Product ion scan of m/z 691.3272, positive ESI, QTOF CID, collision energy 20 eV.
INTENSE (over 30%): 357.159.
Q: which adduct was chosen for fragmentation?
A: [2M+Na]+
Q: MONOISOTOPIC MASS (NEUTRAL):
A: 334.1693
Q: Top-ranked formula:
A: C18H23FN2O3
Q: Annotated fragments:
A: 357.159 C18H23FN2NaO3+
